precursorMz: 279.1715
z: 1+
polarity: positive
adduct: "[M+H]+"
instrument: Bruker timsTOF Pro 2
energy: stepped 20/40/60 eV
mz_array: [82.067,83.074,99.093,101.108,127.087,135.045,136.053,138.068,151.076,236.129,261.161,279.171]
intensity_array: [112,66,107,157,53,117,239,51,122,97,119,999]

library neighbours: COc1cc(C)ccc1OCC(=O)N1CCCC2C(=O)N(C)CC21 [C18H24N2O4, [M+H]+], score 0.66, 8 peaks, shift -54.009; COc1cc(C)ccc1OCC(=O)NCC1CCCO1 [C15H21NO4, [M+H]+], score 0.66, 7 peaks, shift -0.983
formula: C15H22N2O3
rdbe: 6
smiles: COc1cc(C)ccc1OCC(=O)N1CCCNCC1
